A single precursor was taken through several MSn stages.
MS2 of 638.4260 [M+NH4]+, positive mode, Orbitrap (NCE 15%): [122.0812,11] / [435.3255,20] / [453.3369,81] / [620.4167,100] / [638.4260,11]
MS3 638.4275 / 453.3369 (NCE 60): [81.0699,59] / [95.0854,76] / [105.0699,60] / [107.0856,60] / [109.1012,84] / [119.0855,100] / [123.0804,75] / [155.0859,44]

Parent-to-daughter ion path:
C35H60NO9+, minus C5H15NO6 gives C30H45O3+
- Formula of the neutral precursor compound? C35H56O9
- What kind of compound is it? Steroidal glycosides
- State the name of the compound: Cimigenol 3-O-beta-D-xylopyranoside
- Report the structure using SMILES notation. CC1CC2OC3(OC2C(C)(C)O)C1C1(C)CCC24CC25CCC(OC2OCC(O)C(O)C2O)C(C)(C)C5CCC4C1(C)C3O
- What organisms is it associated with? Actaea racemosa, Actaea cimicifuga, Actaea elata, among others
